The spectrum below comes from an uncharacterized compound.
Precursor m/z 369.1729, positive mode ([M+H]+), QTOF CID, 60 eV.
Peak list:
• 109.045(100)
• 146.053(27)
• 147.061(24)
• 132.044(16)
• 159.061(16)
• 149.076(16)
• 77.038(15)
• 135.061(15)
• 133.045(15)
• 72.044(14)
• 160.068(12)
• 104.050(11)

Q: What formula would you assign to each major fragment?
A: 147.061 C10H8F+, 146.053 C10H7F+, 109.045 C7H6F+
Q: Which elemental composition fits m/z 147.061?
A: C10H8F+
Q: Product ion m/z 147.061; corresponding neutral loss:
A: C10H14N4O2
Q: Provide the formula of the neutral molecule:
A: C20H21FN4O2
Q: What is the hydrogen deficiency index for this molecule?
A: 12
Q: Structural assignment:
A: C1CC(CNC(=O)Cn2nnc3ccccc32)(c2cccc(F)c2)CCO1
Q: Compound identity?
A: 2-(1H-1,2,3-benzotriazol-1-yl)-N-{[4-(3-fluorophenyl)oxan-4-yl]methyl}acetamide
